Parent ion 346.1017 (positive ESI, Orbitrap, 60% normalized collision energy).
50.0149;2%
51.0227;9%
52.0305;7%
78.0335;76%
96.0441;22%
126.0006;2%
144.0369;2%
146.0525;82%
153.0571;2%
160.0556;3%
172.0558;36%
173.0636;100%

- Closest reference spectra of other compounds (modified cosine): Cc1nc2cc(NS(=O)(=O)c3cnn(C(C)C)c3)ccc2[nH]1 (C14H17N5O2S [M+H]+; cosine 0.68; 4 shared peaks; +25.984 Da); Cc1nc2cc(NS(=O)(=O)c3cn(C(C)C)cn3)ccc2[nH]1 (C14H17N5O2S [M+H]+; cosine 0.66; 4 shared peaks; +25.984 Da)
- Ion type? [M+H]+
- What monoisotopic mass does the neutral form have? 345.0947
- Best-fit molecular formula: C17H16FN3O2S
- Give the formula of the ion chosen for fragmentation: C17H17FN3O2S+
- Output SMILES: CNCc1cc(-c2ccccc2F)n(S(=O)(=O)c2cccnc2)c1
- Which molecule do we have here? Vonoprazan
